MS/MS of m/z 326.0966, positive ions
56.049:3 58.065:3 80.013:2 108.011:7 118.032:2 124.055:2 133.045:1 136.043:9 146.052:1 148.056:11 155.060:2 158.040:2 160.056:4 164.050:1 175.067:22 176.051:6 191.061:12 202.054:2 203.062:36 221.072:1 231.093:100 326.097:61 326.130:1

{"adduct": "[M+H]+", "formula": "C14H16FN3O3S", "fragments": "231.093 C13H12FN2O+, 203.062 C11H8FN2O+, 191.061 C10H8FN2O+, 175.067 C10H8FN2+, 136.043 C4H10NO2S+, 108.011 C2H6NO2S+, 56.049 C3H6N+", "smiles": "CS(=O)(=O)NCCCn1nc(-c2ccc(F)cc2)ccc1=O", "instrument": "Orbitrap ID-X", "collision_energy": "NCE 20/30/60 merged"}
